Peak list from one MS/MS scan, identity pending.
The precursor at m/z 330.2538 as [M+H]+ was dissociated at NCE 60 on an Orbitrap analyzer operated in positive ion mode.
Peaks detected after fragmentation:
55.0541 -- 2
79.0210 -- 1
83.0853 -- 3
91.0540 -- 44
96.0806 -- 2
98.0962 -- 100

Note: [M+H]+ assumed; M = 330.2538 - 1.0073 = 329.2465 Da.
Elemental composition C20H31N3O (-0.6 ppm, RDBE 7), picked from 5 formulas within 5 ppm.
Reading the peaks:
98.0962 C6H12N+, loss of C14H20N2O
91.0540 C7H7+, loss of C13H25N3O; benzyl/tropylium
Fragment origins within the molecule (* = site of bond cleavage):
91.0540 *Cc1ccccc1
With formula C20H31N3O, the structure that explains the spectrum is O=C(NC1CCCCC1)N(Cc1ccccc1)CC1CCNCC1.
